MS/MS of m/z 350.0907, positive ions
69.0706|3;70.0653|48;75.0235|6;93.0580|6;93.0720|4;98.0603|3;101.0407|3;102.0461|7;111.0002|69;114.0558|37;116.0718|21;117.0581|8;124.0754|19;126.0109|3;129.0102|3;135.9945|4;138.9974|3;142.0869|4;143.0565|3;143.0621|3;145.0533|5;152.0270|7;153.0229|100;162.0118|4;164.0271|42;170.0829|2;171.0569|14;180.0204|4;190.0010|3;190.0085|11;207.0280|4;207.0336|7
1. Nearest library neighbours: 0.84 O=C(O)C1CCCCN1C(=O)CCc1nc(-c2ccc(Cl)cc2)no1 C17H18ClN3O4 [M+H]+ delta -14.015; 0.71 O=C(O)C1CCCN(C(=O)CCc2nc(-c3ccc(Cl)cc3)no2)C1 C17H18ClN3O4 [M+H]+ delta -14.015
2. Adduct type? [M+H]+
3. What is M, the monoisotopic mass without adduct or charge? 349.0829
4. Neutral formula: C16H16ClN3O4
5. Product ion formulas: 153.0229 C7H6ClN2+; 111.0002 C6H4Cl+; 70.0653 C4H8N+
6. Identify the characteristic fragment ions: 70.0653 = pyrrolinium (proline/pyrrolidine immonium)
7. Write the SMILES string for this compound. O=C(O)C1CCCN1C(=O)CCc1nc(-c2ccc(Cl)cc2)no1
8. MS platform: Bruker timsTOF Pro 2
9. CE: 60 eV
10. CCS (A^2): 182.2
